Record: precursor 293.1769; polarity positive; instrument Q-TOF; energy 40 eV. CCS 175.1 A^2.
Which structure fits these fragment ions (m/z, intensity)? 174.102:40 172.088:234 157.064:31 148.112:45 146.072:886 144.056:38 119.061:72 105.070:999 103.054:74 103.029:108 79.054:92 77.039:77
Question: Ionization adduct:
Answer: [M+H]+
Question: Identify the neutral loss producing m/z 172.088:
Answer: C8H11N
Question: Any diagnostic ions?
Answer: 77.039 = phenyl
Question: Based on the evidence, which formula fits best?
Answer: C18H20N4
Question: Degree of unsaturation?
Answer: 11
Question: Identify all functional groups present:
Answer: tertiary amine, nitrile, benzene ring, pyridine, piperazine
Question: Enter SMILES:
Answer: N#Cc1ccnc(N2CCN(CCc3ccccc3)CC2)c1
